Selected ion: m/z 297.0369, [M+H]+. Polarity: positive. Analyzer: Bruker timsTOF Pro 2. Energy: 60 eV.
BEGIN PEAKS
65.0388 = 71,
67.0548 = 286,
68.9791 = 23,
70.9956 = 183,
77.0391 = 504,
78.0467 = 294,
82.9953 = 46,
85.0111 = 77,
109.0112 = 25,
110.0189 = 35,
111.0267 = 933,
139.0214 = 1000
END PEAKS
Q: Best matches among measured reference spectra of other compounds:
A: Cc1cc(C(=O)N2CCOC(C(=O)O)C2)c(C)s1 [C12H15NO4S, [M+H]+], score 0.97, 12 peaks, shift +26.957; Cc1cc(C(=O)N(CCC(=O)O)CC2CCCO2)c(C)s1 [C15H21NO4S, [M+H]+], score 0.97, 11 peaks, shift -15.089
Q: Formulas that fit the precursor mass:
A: C12H12N2O3S2 (+2.3 ppm), C9H16ClF3OS2 (+4.4 ppm), C6H14F2N2O5S2 (-5.4 ppm), C12H6F6O2 (+8.2 ppm); 73 CHNOPSFCl formulas within 10 ppm
Q: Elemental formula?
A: C12H12N2O3S2
Q: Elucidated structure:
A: Cc1cc(C(=O)NCc2nc(C(=O)O)cs2)c(C)s1
Q: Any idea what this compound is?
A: 2-{[(2,5-dimethylthiophen-3-yl)formamido]methyl}-1,3-thiazole-4-carboxylic acid
